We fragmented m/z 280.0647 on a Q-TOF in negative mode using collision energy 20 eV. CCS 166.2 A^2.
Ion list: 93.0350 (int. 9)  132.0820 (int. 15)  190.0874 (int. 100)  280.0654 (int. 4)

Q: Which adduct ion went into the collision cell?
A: [M-H]-
Q: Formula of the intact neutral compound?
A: C13H15NO4S
Q: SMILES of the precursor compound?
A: C(=O)(O)C1(NC(=O)COc2ccccc2)CCSC1
Q: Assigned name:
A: 3-(2-phenoxyacetamido)thiolane-3-carboxylic acid
